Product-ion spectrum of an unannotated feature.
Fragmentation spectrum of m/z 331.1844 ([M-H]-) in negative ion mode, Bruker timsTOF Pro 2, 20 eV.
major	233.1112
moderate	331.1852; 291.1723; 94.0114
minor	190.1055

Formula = C16H26F2N2O3
Smiles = NC(=O)CC1CCCN(C(=O)C(F)(F)C2(O)CCCCC2)CC1
